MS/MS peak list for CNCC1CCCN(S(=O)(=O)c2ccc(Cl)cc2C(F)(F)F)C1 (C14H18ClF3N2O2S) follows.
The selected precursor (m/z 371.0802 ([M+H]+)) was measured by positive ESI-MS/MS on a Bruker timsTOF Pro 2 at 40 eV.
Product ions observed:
371.082 35 <C14H19ClF3N2O2S+>
285.992 81 <C9H8ClF3NO2S+>
242.949 100 <C7H3ClF3O2S+>
97.089 52 <C6H11N+>
96.081 38 <C6H10N+>
82.065 70 <C5H8N+>
Collision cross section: 173.8
